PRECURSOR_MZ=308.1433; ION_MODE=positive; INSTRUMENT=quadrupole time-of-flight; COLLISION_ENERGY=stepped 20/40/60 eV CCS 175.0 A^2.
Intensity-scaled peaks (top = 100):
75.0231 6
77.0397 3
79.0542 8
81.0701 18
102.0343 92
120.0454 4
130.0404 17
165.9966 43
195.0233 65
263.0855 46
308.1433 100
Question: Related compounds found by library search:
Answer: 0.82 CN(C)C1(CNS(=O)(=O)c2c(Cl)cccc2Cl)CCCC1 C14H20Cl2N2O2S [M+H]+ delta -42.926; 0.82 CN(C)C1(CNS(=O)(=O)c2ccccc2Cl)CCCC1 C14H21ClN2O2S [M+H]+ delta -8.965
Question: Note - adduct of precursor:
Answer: [M+H]+
Question: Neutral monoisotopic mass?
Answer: 307.1354
Question: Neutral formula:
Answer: C15H21N3O2S
Question: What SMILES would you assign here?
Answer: CN(C)C1(CNS(=O)(=O)c2ccc(C#N)cc2)CCCC1
